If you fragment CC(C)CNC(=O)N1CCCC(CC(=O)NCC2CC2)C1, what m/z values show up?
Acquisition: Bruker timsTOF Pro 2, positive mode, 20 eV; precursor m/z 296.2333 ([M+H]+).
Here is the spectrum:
MZ  Rel. Int.  Annotation
126.092  352  C7H12NO+
169.098  42  C8H13N2O2+
179.155  21  C11H19N2+
197.166  1000  C11H21N2O+
223.145  893  C12H19N2O2+
296.234  559  C16H30N3O2+
